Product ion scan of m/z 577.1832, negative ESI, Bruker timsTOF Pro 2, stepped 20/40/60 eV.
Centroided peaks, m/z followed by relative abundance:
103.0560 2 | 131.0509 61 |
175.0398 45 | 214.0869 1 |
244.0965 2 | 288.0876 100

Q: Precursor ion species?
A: [2M-H]-
Q: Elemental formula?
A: C15H15NO5
Q: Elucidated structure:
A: Cc1c(C(=O)N2CCOCC2C(=O)O)oc2ccccc12
Q: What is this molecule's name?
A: 4-(3-methyl-1-benzofuran-2-carbonyl)morpholine-3-carboxylic acid
